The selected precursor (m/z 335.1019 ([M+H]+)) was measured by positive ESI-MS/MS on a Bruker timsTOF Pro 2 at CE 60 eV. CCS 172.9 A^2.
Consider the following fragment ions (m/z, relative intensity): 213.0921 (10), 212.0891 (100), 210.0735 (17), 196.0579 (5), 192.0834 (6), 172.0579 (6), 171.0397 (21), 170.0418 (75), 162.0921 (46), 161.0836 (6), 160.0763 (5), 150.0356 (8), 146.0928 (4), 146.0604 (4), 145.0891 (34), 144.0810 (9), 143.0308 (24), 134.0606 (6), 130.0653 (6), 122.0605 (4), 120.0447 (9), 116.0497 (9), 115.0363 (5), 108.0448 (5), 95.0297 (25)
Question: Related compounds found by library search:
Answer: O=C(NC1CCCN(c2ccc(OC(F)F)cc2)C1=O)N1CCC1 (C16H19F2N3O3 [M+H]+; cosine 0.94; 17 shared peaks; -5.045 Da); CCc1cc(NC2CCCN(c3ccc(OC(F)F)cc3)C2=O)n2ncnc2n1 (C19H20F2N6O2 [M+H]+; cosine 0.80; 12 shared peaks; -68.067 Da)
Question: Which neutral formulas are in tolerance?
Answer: C14H14F4N2O3 (+1.7 ppm), C10H13F3N8S (+3.1 ppm), C15H24ClO2PS (+6.9 ppm); 91 CHNOPSFCl formulas within 10 ppm
Question: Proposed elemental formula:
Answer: C14H14F4N2O3
Question: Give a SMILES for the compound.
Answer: O=C(NC1CCCN(c2ccc(OC(F)F)cc2)C1=O)C(F)F
Question: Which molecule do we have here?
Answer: N-{1-[4-(difluoromethoxy)phenyl]-2-oxopiperidin-3-yl}-2,2-difluoroacetamide
